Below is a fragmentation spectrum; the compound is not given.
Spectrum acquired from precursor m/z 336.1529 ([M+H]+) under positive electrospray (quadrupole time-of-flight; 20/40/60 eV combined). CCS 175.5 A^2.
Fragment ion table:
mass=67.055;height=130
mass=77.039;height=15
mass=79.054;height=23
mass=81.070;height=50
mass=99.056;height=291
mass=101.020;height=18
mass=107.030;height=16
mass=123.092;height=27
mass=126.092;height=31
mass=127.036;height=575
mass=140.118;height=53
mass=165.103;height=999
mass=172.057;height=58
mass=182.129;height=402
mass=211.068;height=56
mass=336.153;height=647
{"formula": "C17H19F2N3O2", "groups": "amide; benzene ring; aryl fluoride", "smiles": "Cc1nnc(CC2CCC(NC(=O)Cc3c(F)cccc3F)C2)o1"}
